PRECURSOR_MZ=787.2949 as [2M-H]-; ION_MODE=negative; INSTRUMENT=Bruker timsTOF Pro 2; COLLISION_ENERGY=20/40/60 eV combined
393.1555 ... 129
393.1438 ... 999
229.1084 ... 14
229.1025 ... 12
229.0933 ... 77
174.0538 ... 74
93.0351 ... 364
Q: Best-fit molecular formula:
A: C20H21F3N2O3
Q: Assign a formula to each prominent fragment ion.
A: 174.0538 C8H7F3N-, 93.0351 C6H5O-
Q: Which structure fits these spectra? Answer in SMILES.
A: O=C(O)c1ccccc1OCCN1CCN(c2cccc(C(F)(F)F)c2)CC1
